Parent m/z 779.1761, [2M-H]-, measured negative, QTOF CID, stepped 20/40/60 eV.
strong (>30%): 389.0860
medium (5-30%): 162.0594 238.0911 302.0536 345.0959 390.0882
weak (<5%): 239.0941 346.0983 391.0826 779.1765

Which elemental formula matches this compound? C15H22N2O6S2. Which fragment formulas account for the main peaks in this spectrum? 302.0536 C12H16NO4S2-; 238.0911 C12H16NO2S-; 162.0594 C6H12NO2S-. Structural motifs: carboxylic acid, sulfonamide, benzene ring, piperidine. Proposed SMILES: S(=O)(=O)(C1CCCN(S(=O)(=O)c2ccc(C(=O)O)c(C)c2)C1)N(C)C.
